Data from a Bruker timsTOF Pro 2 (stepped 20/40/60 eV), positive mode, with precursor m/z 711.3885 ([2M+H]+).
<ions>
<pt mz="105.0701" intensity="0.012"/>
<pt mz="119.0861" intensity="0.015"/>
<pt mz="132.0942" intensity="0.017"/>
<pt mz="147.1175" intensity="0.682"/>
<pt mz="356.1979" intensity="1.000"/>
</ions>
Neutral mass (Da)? 355.1896
Precursor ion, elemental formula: C40H51N6O6+
For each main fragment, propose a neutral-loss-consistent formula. 356.1979 C20H26N3O3+, 147.1175 C11H15+
The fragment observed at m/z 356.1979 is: C20H26N3O3+
What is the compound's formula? C20H25N3O3
RDBE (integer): 10
Which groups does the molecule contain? methoxy; carbamate; benzene ring
Structure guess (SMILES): COC(=O)N1CCc2nn(Cc3ccc(C(C)(C)C)cc3)c(=O)cc2C1
